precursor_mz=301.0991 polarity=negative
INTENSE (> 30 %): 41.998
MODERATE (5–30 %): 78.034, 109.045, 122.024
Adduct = [M-H]-
Formula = C16H15FN2O3
Fragments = 122.024 C6H4NO2-; 109.045 C7H6F-; 78.034 C5H4N-; 41.998 CNO-
Rdbe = 10
Smiles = O=C(NCCCc1cccc(F)c1)c1ccnc(C(=O)O)c1
Instrument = Orbitrap ID-X
Collision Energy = NCE 60%
